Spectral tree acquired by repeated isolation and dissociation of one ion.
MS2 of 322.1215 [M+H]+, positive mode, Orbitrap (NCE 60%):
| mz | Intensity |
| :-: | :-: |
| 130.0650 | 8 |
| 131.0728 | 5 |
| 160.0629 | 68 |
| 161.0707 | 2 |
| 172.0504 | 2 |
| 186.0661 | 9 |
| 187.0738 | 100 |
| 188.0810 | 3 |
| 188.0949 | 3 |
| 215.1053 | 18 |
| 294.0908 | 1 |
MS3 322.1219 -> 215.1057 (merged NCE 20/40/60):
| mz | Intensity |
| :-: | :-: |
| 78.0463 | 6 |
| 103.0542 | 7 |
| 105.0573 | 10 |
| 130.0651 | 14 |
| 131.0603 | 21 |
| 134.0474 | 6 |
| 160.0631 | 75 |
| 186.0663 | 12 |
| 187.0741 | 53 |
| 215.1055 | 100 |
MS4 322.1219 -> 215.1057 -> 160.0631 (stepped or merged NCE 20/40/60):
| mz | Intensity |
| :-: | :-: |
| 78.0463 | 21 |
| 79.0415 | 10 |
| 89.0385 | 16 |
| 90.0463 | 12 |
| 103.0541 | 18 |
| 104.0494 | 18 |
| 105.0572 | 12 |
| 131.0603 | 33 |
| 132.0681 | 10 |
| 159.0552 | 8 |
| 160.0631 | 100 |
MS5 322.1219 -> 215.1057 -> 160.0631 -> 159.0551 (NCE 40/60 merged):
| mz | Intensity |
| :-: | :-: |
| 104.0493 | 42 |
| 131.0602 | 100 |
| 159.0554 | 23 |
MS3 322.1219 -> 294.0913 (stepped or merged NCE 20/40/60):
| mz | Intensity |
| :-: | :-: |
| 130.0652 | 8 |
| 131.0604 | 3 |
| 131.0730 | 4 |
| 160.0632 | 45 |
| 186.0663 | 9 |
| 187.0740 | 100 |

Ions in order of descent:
C15H20N3O3S+ -(C2H4)-> C13H16N3O3S+
- Neutral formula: C15H19N3O3S
- Canonical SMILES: CCCS(=O)(=O)Nc1cccc(-c2ccc(OCC)nn2)c1
